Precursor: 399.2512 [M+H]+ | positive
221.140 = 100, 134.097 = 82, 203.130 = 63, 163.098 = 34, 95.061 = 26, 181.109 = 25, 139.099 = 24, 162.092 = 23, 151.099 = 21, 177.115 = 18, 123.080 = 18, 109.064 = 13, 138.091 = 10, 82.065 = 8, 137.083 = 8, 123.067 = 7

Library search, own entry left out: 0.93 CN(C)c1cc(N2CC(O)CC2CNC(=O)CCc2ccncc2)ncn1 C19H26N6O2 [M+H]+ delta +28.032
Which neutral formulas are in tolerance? C19H39ClO6 (+1.0 ppm), C21H30N6O2 (+2.3 ppm), C16H28F2N10 (-6.8 ppm), C13H31FN8O5 (+9.5 ppm); 53 CHNOPSFCl formulas within 10 ppm
Elemental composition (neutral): C21H30N6O2
What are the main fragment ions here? 221.140 C11H17N4O+, 203.130 C11H15N4+, 163.098 C8H11N4+, 134.097 C9H12N+, 95.061 C5H7N2+
Write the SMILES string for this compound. Cc1cc(CCC(=O)NCC2CC(O)CN2c2cc(N(C)C)ncn2)cc(C)n1
MS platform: Bruker timsTOF Pro 2
Which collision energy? 60 eV
Collision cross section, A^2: 196.5
